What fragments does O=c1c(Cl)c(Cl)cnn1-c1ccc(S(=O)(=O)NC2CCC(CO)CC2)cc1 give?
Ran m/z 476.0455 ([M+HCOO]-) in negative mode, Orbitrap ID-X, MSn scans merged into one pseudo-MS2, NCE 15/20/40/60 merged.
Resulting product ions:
50.0033   25; 63.9621   20; 64.9699   6; 70.9458   3; 148.9436   5; 309.0914   4; 430.0401   100.
